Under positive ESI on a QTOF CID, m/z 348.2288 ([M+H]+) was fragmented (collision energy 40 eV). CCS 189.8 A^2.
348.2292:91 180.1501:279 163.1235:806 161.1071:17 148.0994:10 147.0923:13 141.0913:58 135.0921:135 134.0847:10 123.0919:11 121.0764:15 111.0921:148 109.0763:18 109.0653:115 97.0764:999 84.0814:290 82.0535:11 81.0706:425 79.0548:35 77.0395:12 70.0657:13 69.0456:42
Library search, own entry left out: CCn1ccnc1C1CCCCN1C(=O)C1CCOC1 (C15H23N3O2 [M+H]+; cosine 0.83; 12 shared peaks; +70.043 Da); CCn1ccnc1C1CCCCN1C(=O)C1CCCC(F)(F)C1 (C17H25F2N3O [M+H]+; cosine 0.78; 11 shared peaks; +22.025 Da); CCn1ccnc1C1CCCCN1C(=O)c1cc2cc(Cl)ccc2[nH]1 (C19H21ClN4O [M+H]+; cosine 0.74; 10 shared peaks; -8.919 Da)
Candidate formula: C19H29N3O3
Annotated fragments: 180.1501 C10H18N3+, 163.1235 C10H15N2+, 135.0921 C8H11N2+, 111.0921 C6H11N2+, 109.0653 C7H9O+, 97.0764 C5H9N2+, 84.0814 C5H10N+, 81.0706 C6H9+
SMILES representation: COC(=O)C1CCC(C(=O)N2CCCCC2c2nccn2CC)CC1
